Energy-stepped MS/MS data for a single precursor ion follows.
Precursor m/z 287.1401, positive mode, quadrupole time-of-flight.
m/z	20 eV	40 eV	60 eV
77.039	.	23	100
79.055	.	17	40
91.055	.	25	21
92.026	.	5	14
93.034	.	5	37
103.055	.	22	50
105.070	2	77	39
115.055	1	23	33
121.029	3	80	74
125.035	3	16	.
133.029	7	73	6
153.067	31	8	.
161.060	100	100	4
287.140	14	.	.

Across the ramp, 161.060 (C10H9O2+) is the base peak at the low end and 77.039 (C6H5+) at the high end.
adduct	[M+H]+
fragments	161.060 C10H9O2+; 153.067 C7H9N2O2+; 133.029 C8H5O2+; 125.035 C5H5N2O2+; 121.029 C7H5O2+; 115.055 C9H7+; 105.070 C8H9+; 103.055 C8H7+
formula	C16H18N2O3
smiles	C=CCOc1ccccc1C(=O)N1CCC(O)(CC#N)C1
name	2-{3-hydroxy-1-[2-(prop-2-en-1-yloxy)benzoyl]pyrrolidin-3-yl}acetonitrile
